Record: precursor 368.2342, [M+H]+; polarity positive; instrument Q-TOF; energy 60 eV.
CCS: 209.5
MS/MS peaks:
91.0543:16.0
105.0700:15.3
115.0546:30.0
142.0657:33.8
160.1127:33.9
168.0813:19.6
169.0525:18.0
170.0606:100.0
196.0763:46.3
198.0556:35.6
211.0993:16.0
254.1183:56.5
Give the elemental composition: C22H29N3O2. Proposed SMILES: CC(C)(C)c1ccc(Oc2ccc(C(=O)N3CCC(CNC)C3)cn2)cc1. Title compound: ({1-[6-(4-tert-butylphenoxy)pyridine-3-carbonyl]pyrrolidin-3-yl}methyl)(methyl)amine.
